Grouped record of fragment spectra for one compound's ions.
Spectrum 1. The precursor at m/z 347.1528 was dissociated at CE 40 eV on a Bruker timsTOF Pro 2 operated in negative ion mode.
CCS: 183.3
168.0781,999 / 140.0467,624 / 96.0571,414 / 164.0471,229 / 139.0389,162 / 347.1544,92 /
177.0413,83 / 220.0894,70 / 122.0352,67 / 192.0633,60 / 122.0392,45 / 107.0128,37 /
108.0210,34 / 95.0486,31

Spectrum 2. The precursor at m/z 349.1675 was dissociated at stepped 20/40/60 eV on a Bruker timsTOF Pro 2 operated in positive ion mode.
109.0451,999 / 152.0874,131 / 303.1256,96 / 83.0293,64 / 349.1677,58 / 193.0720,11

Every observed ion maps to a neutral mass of 348.1601 from 347.1528 as [M-H]-; 348.1602 from 349.1675 as [M+H]+.
FORMULA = C17H21FN4O3
FRAGMENTS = from the [M-H]- precursor, 168.0781 C7H10N3O2-, 164.0471 C7H6N3O2-, 140.0467 C5H6N3O2-, 122.0352 C5H4N3O-, 96.0571 C4H6N3-
SMILES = CCOC(=O)c1cnn(C)c1NC(=O)CN(C)Cc1ccc(F)cc1
